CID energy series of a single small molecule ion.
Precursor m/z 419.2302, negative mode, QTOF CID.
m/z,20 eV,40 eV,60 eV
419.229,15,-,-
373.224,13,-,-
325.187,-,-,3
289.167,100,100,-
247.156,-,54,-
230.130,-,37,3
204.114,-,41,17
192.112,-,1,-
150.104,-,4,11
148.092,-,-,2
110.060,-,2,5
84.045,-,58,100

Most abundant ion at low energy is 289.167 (C15H21N4O2-); at high energy it is 84.045 (C4H6NO-).
Adduct: [M+HCOO]-
Formula: C20H30N4O3
Smiles: Cn1cncc1C1CN(C(=O)CC2(O)CCCC2)CC1CNC(=O)C1CC1
